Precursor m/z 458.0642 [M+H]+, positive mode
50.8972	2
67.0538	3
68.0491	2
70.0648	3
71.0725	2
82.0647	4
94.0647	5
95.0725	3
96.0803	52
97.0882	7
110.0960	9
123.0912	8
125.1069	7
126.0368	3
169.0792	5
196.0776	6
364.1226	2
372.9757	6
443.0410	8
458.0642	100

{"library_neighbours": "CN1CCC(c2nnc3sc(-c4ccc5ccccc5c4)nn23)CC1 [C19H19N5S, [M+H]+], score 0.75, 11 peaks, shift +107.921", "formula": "C20H20BrN5OS", "fragments": "443.0410 C19H18BrN5OS+; 372.9757 C15H10BrN4OS+; 196.0776 C8H12N4S+; 97.0882 C6H11N+; 96.0803 C6H10N+", "smiles": "n1c(-c2cc3ccccc3c(Br)c2OC)sc2nnc(C3CCN(C)CC3)n12", "instrument": "Orbitrap ID-X", "collision_energy": "NCE 20/45/60 merged"}
